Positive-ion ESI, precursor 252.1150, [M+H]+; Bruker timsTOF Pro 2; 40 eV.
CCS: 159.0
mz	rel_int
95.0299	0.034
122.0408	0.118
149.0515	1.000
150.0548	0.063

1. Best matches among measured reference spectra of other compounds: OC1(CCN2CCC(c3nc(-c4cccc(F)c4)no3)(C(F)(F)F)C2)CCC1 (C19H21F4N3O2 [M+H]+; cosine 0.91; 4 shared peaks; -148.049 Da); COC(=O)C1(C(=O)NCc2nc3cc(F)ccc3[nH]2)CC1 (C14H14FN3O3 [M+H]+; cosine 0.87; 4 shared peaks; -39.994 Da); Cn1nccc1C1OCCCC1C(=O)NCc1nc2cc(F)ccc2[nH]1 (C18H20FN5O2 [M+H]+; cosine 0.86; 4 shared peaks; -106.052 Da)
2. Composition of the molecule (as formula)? C12H14FN3O2
3. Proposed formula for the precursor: C12H15FN3O2+
4. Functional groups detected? amide, benzene ring, imidazole, aryl fluoride
5. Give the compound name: 2-ethoxy-N-[(5-fluoro-1H-1,3-benzodiazol-2-yl)methyl]acetamide
6. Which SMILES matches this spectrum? CCOCC(=O)NCc1nc2cc(F)ccc2[nH]1
